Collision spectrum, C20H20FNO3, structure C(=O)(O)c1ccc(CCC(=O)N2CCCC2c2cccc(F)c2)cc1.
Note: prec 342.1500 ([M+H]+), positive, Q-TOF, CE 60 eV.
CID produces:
strong (>30%): 109.045 [C7H6F+]
medium (5-30%): 77.039 79.055 103.055 [C8H7+] 105.070 [C8H9+] 107.050 [C7H7O+] 129.070 [C10H9+] 131.050 [C9H7O+] 133.045 [C9H6F+] 134.053 [C9H7F+] 135.045 149.077 [C10H10F+]
Collision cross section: 182.0
